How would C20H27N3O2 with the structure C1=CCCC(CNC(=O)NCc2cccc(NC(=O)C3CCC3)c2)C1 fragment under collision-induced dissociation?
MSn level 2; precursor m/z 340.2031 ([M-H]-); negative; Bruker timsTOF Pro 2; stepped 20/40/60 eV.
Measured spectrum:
340.2035:999 312.1702:22 229.0988:244 203.1195:387 201.0666:45 175.0883:485 147.0568:28 121.0771:215 118.0293:33
Collision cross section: 185.0
